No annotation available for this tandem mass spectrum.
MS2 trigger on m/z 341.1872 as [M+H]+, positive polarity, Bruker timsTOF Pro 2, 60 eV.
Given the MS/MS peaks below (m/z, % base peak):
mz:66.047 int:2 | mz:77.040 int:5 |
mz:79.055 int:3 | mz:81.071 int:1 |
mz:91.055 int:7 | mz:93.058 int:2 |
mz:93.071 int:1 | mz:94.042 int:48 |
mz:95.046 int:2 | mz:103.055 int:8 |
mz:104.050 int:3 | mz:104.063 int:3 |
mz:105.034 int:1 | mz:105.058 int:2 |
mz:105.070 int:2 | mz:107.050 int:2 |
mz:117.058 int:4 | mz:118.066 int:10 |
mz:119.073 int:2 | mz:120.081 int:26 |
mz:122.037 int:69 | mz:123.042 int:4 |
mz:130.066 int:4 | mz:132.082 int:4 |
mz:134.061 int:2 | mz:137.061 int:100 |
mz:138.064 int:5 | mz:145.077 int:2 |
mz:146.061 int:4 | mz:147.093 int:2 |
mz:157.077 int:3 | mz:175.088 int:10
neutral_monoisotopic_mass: 340.1787
Annotated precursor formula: C20H25N2O3+
Which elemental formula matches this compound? C20H24N2O3
Connectivity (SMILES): COc1cc(CNc2ccc3c(c2)C(=O)NCC3)ccc1OC(C)C
